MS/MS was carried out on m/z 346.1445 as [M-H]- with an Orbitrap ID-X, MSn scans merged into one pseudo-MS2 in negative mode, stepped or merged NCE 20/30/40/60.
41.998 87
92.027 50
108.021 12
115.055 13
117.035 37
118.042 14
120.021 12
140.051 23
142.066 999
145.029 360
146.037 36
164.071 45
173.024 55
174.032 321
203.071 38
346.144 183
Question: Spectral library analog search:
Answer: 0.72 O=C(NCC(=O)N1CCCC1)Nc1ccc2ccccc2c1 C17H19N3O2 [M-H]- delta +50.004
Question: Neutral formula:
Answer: C22H21NO3
Question: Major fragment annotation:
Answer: 174.032 C10H6O3-; 173.024 C10H5O3-; 145.029 C9H5O2-; 142.066 C10H8N-; 41.998 CNO-
Question: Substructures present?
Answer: amide; ketone; benzene ring
Question: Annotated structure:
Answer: CCOc1ccc(C(=O)CCC(=O)Nc2cccc3ccccc23)cc1
Question: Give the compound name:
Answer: 4-(4-ethoxyphenyl)-N-(1-naphthyl)-4-oxobutanamide
